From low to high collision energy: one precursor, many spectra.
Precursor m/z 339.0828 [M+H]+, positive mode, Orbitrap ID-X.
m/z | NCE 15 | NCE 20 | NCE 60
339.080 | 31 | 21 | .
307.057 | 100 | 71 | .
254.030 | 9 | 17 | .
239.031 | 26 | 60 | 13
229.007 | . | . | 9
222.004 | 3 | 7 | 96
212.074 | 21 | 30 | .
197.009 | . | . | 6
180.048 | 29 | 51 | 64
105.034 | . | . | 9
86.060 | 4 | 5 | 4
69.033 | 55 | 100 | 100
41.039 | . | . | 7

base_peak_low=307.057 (C14H15N2O2S2+); base_peak_high=69.033 (C4H5O+)
Annotate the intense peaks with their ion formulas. 307.057 C14H15N2O2S2+, 254.030 C11H12NO2S2+, 239.031 C10H11N2OS2+, 222.004 C10H8NOS2+, 212.074 C10H14NO2S+, 180.048 C9H10NOS+, 69.033 C4H5O+
What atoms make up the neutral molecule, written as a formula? C15H18N2O3S2
In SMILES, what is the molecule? COC(=O)c1c(NC(=S)NC(=O)C2CC2)sc2c1CCCC2
